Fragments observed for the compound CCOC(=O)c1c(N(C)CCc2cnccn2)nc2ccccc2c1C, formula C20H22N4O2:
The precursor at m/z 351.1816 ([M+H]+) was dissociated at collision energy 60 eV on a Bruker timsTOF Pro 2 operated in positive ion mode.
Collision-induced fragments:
107.0607 792 C6H7N2+
115.0546 469
116.0518 215
128.0585 128
129.0703 371
130.0667 264
140.0501 129 C10H6N+
142.0657 766 C10H8N+
144.0812 332 C10H10N+
154.0654 189 C11H8N+
156.0814 999 C11H10N+
158.0843 285
171.0924 299 C11H11N2+
183.0922 255 C12H11N2+
199.0871 375 C12H11N2O+
201.1031 904 C12H13N2O+
